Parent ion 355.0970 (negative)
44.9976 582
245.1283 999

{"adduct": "[M+HCOO]-", "formula": "C14H18N2O4S", "smiles": "CC(C)CNC(=O)c1cccc(N2C(=O)CCS2(=O)=O)c1", "instrument": "Orbitrap ID-X", "collision_energy": "20% (normalized)"}
